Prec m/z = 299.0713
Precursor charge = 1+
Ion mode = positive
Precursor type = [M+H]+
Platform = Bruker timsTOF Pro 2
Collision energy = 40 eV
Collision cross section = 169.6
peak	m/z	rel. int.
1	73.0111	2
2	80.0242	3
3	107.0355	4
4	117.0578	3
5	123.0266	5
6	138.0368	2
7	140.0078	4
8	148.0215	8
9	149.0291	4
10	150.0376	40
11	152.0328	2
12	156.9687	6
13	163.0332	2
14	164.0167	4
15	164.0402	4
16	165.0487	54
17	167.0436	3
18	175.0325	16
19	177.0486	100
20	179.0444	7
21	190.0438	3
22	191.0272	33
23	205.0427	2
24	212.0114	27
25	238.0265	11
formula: C13H10N6OS
groups: amide, nitrile, benzene ring, thiazole
smiles: Cc1cccc2sc(NC(=O)Cn3cnc(C#N)n3)nc12
